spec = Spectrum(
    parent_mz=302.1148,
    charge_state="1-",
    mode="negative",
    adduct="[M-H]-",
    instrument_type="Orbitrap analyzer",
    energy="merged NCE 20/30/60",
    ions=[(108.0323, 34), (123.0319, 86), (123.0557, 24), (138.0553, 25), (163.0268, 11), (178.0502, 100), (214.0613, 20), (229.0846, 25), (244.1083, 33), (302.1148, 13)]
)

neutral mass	303.1219
precursor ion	C15H16N3O4-
fragments	244.1083 C13H14N3O2-, 229.0846 C12H11N3O2-, 178.0502 C9H8NO3-, 163.0268 C8H5NO3-, 138.0553 C7H8NO2-, 123.0557 C6H7N2O-, 123.0319 C6H5NO2-, 108.0323 C5H4N2O-
formula	C15H17N3O4
groups	amide, methoxy, pyridine
smiles	COc1ccc(NC(=O)Cn2cc(OC)c(=O)cc2C)cn1
